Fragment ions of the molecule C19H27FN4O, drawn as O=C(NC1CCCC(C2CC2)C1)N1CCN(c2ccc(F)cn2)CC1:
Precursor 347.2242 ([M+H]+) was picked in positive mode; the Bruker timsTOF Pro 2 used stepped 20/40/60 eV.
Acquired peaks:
m/z 81.070, Int. 24 = C6H9+; m/z 96.025, Int. 85 = C5H3FN+; m/z 112.056, Int. 36; m/z 113.052, Int. 29 = C5H6FN2+; m/z 137.052, Int. 39 = C7H6FN2+; m/z 139.067, Int. 934 = C7H8FN2+; m/z 165.083, Int. 41 = C9H10FN2+; m/z 182.110, Int. 999 = C9H13FN3+
Collision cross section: 180.8
